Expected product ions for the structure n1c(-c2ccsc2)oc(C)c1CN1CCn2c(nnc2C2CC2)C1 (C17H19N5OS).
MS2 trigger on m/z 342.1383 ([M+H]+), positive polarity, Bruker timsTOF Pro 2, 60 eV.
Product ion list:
<peaks>
68.0493:2 = C4H6N+;
90.0467:2;
110.0063:100;
122.0714:5 = C6H8N3+;
136.0871:4 = C7H10N3+;
149.0820:4 = C7H9N4+;
163.0981:4 = C8H11N4+;
164.1048:3;
165.1130:3 = C8H13N4+;
178.0324:11 = C9H8NOS+
</peaks>
CCS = 173.5
